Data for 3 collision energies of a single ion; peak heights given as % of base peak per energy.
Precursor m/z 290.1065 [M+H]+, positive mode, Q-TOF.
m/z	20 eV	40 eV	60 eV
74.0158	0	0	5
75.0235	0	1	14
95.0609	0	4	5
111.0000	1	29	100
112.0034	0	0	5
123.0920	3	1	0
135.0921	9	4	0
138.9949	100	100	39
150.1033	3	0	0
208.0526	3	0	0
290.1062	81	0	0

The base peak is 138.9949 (C7H4ClO+) when the collision energy is low and 111.0000 (C6H4Cl+) when it is high.
FORMULA: C15H16ClN3O
SMILES: Cn1cc(C2CCN(C(=O)c3ccc(Cl)cc3)C2)cn1
NAME: 4-[1-(4-chlorobenzoyl)pyrrolidin-3-yl]-1-methyl-1H-pyrazole
